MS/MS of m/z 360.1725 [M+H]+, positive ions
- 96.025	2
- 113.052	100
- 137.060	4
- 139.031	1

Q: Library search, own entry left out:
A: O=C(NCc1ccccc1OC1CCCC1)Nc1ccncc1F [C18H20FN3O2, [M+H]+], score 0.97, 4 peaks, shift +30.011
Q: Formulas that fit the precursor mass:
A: C19H22FN3O3 (+2.0 ppm), C13H24F3N3O5 (-4.4 ppm), C14H20F3N7O (-8.1 ppm); 66 CHNOPSFCl formulas within 10 ppm
Q: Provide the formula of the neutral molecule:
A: C19H22FN3O3
Q: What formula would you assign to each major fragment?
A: 137.060 C8H9O2+, 113.052 C5H6FN2+
Q: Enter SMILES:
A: COc1cccc(CNC(=O)Nc2ccncc2F)c1OC1CCCC1
Q: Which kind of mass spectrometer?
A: Bruker timsTOF Pro 2
Q: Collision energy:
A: 40 eV
Q: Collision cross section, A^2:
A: 190.6
